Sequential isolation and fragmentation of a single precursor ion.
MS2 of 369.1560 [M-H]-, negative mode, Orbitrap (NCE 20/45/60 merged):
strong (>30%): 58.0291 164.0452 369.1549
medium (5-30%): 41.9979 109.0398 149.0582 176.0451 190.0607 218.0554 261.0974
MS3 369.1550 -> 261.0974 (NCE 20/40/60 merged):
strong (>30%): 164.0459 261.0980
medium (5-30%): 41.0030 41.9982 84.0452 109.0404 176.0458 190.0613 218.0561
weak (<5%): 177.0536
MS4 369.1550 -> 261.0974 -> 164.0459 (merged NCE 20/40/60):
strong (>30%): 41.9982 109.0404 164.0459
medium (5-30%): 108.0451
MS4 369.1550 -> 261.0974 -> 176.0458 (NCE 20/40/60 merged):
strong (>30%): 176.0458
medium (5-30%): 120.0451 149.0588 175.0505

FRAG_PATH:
C19H21N4O4- -(C7H8O)-> C12H13N4O3- -(C5H7NO)-> C7H6N3O2-
C19H21N4O4- -(C7H8O)-> C12H13N4O3- -(C4H7NO)-> C8H6N3O2-
Predicted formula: C19H22N4O4. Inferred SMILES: Cc1[nH]c2cc(=O)[nH]n2c(=O)c1CCC(=O)NC(CO)Cc1ccccc1.
